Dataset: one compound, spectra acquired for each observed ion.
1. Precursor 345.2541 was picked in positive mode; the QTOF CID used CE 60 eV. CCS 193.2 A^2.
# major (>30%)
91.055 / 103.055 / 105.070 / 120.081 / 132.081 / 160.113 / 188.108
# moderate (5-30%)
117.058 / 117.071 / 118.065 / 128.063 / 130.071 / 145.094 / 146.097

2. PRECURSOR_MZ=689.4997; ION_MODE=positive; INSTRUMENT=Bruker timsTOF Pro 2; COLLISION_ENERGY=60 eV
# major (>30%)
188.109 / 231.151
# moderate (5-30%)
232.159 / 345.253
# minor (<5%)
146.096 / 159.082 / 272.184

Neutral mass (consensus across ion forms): 344.2468 from 345.2541 as [M+H]+, 344.2462 from 689.4997 as [2M+H]+
Q: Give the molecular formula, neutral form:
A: C21H32N2O2
Q: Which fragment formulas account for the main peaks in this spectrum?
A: from the [M+H]+ precursor, 188.108 C12H14NO+; 132.081 C9H10N+; 105.070 C8H9+; 103.055 C8H7+; 91.055 C7H7+
Q: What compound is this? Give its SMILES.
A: CC1(C)CC(NCc2ccc(CN3CCCC3=O)cc2)CC(C)(C)O1
